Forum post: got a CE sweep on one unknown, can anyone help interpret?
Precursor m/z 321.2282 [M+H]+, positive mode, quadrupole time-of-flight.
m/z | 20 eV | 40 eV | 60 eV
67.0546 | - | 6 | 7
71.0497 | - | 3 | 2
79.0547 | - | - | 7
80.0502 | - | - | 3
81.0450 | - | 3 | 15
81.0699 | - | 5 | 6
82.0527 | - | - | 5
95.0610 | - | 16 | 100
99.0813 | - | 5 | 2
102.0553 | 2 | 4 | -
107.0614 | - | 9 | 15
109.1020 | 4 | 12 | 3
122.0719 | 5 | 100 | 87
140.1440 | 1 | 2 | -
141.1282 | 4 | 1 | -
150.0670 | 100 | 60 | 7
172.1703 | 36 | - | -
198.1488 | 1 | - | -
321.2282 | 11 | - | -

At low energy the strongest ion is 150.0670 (C7H8N3O+), but at high energy 95.0610 (C5H7N2+) outgrows it.
{"fragments": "172.1703 C10H22NO+, 150.0670 C7H8N3O+, 122.0719 C6H8N3+, 109.1020 C8H13+, 107.0614 C6H7N2+, 95.0610 C5H7N2+, 81.0450 C4H5N2+", "formula": "C17H28N4O2", "smiles": "CCC1(CC)C(OC)CC1N(C)C(=O)NCc1ccnc(C)n1"}
